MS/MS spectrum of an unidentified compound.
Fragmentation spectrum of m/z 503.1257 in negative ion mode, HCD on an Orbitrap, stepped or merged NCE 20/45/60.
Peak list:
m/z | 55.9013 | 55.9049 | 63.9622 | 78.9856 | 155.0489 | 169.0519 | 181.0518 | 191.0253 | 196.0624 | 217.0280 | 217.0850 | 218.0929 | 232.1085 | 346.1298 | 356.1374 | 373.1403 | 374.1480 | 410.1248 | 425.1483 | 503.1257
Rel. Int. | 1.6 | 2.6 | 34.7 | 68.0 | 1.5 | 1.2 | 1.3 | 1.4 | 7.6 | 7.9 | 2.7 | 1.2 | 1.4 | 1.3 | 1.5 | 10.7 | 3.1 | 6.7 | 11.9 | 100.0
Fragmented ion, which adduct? [M-H]-. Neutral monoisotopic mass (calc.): 504.1347. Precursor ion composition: C22H24ClN6O4S-. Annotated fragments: 425.1483 C21H22ClN6O2-; 196.0624 C10H6N5-; 78.9856 CH3O2S-; 63.9622 O2S-. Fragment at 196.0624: C10H6N5-. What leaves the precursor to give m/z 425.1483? CH2O2S. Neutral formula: C22H25ClN6O4S. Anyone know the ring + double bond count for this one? 13. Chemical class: Organoheterocyclic compounds > Oxazinanes > Morpholines. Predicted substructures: methoxy, aniline nitrogen, sulfonamide, benzene ring, morpholine, pyrimidine, aryl chloride. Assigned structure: c1cc(Nc2ncc(Cl)c(Nc3ccccc3NS(C)(=O)=O)n2)c(OC)cc1N1CCOCC1.
